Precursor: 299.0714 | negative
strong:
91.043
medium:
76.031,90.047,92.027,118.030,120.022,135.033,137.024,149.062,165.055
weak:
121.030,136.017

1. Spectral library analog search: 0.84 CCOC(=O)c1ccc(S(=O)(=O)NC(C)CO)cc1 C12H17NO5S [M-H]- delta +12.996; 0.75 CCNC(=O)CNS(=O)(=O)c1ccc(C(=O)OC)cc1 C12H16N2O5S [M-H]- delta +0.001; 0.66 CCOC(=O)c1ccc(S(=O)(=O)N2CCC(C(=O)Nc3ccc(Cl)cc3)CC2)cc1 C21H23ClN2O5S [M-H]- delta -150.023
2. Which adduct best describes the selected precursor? [M-H]-
3. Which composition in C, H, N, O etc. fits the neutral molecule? C12H16N2O5S
4. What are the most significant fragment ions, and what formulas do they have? 149.062 C9H9O2-; 120.022 C7H4O2-; 92.027 C6H4O-; 90.047 C7H6-; 76.031 C6H4-
5. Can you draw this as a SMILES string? CCOC(=O)c1ccc(S(=O)(=O)NC(C)C(N)=O)cc1
6. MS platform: Bruker timsTOF Pro 2
7. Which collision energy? 60 eV
8. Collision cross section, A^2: 170.9
